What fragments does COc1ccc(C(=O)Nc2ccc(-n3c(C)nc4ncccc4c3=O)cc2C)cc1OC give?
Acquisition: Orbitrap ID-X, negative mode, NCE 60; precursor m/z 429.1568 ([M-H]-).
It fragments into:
[
69.0340 [26]
81.0339 [27]
97.0288 [20]
105.0213 [100]
107.0132 [53]
121.0288 [10]
122.0366 [12]
125.0237 [10]
160.0508 [27]
291.0878 [50]
355.1178 [10]
356.1020 [10]
371.1139 [12]
385.1298 [12]
399.1092 [36]
413.1250 [13]
]
